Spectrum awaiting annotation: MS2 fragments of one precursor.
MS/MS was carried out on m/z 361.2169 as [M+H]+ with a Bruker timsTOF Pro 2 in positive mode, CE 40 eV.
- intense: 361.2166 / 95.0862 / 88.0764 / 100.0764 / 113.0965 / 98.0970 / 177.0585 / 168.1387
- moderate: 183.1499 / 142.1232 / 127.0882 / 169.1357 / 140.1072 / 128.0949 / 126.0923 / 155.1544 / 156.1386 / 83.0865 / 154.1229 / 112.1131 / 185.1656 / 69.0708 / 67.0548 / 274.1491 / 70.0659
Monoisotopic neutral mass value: 360.2083
Precursor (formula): C17H33N2O4S+
List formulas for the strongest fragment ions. 183.1499 C10H19N2O+; 177.0585 C7H13O3S+; 168.1387 C10H18NO+; 113.0965 C7H13O+; 100.0764 C5H10NO+; 98.0970 C6H12N+; 95.0862 C7H11+; 88.0764 C4H10NO+
m/z 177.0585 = C7H13O3S+
Identify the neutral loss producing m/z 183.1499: C7H14O3S
What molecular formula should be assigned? C17H32N2O4S
What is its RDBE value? 3
functional_groups: tertiary amine; sulfonamide; morpholine; pyrrolidine
Resolved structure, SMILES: CCC1CN(S(=O)(=O)CCC2CCOCC2)CC1N1CCOCC1
